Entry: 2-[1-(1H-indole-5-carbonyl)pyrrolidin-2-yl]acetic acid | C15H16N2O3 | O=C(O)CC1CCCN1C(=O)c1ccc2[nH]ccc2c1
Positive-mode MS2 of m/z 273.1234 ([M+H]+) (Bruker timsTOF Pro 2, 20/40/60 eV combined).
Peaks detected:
144.0452 999 C9H6NO+
116.0504 545 C8H6N+
89.0398 90
273.1245 22 C15H17N2O3+
Ion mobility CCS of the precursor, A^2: 161.9
